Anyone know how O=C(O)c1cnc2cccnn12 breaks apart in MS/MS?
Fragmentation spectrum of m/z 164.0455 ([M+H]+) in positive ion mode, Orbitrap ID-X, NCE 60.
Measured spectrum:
ABUNDANT, >30%	42.0337,93.0444,97.0393,120.0553
LESS ABUNDANT, 5-30%	52.0179,56.0492,66.0335,79.0287,91.0287
LOW ABUNDANCE, <5%	41.0385,53.0132,64.0178,69.0443,80.0365
